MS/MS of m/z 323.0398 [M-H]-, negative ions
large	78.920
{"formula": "C14H17BrN2O2", "fragments": "78.920 Br-", "smiles": "Cc1cc(Br)cc(C(=O)NC2CCC(=O)N(C)C2)c1", "name": "3-bromo-5-methyl-N-(1-methyl-6-oxopiperidin-3-yl)benzamide", "instrument": "Bruker timsTOF Pro 2", "collision_energy": "60 eV", "ccs": "174.0"}
